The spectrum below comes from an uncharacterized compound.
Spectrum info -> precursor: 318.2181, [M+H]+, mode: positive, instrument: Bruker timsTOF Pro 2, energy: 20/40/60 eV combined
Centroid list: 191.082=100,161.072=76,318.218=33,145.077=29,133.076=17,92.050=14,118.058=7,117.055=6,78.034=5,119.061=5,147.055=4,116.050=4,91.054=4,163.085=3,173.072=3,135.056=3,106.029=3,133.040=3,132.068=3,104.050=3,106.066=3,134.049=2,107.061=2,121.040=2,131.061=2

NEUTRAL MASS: 317.2103
PRECURSOR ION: C18H28N3O2+
FRAGMENTS: 191.082 C10H11N2O2+; 161.072 C9H9N2O+; 145.077 C9H9N2+
FORMULA: C18H27N3O2
RDBE: 7
GROUPS: amide, pyridine, morpholine
SMILES: CC1CCC(N(C)C(=O)c2cccnc2N2CCOCC2)CC1
